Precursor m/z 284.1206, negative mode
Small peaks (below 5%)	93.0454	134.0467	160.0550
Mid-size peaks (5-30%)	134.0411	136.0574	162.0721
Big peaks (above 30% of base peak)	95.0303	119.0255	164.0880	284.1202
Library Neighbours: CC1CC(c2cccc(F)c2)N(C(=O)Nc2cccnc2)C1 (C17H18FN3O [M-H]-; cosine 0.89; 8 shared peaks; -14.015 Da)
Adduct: [M-H]-
Formula: C16H16FN3O
Fragments: 164.0880 C10H11FN-; 162.0721 C10H9FN-; 134.0411 C8H5FN-; 119.0255 C6H3N2O-; 95.0303 C6H4F-
Smiles: O=C(Nc1cccnc1)N1CCCC1c1ccc(F)cc1
Instrument: Bruker timsTOF Pro 2
Collision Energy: stepped 20/40/60 eV
Ccs: 169.8
